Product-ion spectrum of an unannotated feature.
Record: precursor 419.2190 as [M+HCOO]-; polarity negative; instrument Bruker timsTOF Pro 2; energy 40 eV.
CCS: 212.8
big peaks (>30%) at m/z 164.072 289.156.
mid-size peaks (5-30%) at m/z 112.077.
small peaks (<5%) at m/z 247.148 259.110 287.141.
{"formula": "C21H30N2O4", "smiles": "CCOc1ccc(C(=O)N2CCC(NC(=O)CC3(O)CCCC3)CC2)cc1"}
